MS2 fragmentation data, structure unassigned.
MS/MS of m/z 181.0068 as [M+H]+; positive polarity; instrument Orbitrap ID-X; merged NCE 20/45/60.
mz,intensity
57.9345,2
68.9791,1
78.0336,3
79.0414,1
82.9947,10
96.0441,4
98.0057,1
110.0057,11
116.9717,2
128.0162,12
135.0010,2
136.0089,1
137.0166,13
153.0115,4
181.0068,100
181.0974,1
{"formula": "C7H4N2O2S", "smiles": "O=C(O)c1ccnc2ncsc12"}
